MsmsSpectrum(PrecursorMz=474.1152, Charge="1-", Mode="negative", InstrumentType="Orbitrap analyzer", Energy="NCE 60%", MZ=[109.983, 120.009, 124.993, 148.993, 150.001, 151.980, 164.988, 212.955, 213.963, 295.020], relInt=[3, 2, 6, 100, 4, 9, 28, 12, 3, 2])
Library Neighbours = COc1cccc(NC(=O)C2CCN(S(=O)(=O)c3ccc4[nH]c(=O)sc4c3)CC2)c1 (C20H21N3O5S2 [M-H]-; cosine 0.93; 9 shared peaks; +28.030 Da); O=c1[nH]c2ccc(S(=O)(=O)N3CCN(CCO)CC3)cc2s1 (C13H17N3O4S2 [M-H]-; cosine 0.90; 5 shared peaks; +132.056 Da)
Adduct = [M-H]-
Candidate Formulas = C13H30ClF3N5O2PS2 (+1.2 ppm), C20H16F3N7O4 (+1.9 ppm), C22H25N3O5S2 (-2.3 ppm), C18H18F5N7OS (+2.3 ppm); 174 CHNOPSFCl formulas within 5 ppm
Formula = C22H25N3O5S2
Smiles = c1cc(S(=O)(=O)N2CCC(C(=O)NCc3ccc(OCC)cc3)CC2)cc2sc(=O)[nH]c12
Name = N-[(4-ETHOXYPHENYL)METHYL]-1-[(2-OXO-2,3-DIHYDRO-1,3-BENZOTHIAZOL-6-YL)SULFONYL]PIPERIDINE-4-CARBOXAMIDE
